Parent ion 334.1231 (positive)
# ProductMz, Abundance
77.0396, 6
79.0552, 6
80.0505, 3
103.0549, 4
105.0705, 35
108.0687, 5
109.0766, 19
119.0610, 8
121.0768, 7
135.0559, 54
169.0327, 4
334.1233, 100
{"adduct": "[M+H]+", "formula": "C16H19N3O3S", "diagnostic_ions": "77.0396 = phenyl", "smiles": "Cc1ccc(C)c(S(=O)(=O)NCC(=O)Nc2ccc(C)nc2)c1", "instrument": "Bruker timsTOF Pro 2", "collision_energy": "stepped 20/40/60 eV", "ccs": "183.7"}
